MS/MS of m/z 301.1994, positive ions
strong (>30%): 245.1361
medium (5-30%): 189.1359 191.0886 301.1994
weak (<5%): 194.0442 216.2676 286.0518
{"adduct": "[M+Na]+", "candidate_formulas": "C15H26N4O (-1.7 ppm), C14H30O5 (+3.1 ppm), C13H31N2O2P (-7.7 ppm), C15H31FOS (+8.0 ppm), C14H31ClN2O (-8.3 ppm); 7 CHNOPSFCl formulas within 10 ppm", "formula": "C15H26N4O", "precursor_ion": "C15H26N4NaO+", "fragments": "245.1361 C11H18N4NaO+, 191.0886 C7H12N4NaO+", "rdbe": "5", "smiles": "CC(C)(C)n1cc(C(=O)NCC2C(C)(C)C2(C)C)nn1", "instrument": "Bruker timsTOF Pro 2", "collision_energy": "40 eV", "ccs": "190.8"}
